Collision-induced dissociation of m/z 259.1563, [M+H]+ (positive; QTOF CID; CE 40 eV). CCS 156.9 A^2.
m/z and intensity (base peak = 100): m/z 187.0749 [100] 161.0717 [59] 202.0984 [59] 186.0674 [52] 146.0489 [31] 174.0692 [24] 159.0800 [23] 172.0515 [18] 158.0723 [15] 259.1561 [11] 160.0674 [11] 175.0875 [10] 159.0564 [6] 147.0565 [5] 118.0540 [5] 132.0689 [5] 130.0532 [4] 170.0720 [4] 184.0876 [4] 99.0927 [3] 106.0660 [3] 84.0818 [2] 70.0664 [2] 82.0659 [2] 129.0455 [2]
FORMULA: C14H18N4O
SMILES: COc1cccc2ncnc(N3CCN(C)CC3)c12
